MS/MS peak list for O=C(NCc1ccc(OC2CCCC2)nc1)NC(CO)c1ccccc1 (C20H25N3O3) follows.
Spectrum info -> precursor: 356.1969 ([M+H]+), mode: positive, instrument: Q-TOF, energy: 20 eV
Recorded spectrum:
strong (>30%): 96.0446 138.0920 168.0775 288.1350
medium (5-30%): 108.0446 121.0651 181.0978 193.0980 356.1974
weak (<5%): 120.0803 151.0511
Ion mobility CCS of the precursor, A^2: 193.4
